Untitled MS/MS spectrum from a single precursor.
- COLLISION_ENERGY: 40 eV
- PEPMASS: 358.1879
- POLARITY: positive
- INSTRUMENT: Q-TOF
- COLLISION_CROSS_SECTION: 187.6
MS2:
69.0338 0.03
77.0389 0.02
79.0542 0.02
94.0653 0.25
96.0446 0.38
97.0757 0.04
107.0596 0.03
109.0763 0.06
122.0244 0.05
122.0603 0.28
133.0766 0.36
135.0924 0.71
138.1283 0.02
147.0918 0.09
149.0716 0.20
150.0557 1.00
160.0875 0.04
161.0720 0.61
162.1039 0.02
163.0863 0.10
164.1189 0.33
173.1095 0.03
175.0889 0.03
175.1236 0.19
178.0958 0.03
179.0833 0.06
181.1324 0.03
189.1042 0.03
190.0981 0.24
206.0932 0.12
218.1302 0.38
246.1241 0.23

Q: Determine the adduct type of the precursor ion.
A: [M+H]+
Q: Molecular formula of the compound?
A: C18H23N5O3
Q: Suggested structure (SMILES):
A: Cc1ocnc1CNC(=O)C1CC(=O)N(C2CC2)C1c1cnn(C)c1C
